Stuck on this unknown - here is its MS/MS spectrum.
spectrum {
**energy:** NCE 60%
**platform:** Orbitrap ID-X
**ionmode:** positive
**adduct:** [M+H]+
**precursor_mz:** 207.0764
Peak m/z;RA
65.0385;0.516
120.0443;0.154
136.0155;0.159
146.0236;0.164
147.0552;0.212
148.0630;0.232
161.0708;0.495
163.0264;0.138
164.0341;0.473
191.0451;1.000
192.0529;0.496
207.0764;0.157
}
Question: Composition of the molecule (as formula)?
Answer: C10H10N2O3
Question: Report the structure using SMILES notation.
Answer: CN(C)c1nc2cc(C(=O)O)ccc2o1
